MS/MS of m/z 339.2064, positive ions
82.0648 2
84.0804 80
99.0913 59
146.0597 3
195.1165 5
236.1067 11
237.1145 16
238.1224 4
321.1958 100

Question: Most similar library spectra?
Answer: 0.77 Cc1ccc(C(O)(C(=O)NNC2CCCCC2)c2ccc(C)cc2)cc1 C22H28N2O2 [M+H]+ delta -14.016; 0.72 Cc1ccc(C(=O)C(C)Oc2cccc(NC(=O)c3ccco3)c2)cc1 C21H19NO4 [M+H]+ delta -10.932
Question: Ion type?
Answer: [M+H]+
Question: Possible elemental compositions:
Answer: C11H24F2N8O2 (+0.3 ppm), C21H26N2O2 (-0.9 ppm), C15H32Cl2N4 (-3.8 ppm); 13 CHNOPSFCl formulas within 5 ppm
Question: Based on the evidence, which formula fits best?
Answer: C21H26N2O2
Question: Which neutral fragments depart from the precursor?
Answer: H2O (water) to 321.1958
Question: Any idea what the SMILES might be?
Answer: Cc1cccc(C(O)(C(=O)NN2CCCCC2)c2cccc(C)c2)c1
Question: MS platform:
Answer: Orbitrap ID-X
Question: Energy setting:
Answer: 20% (normalized)
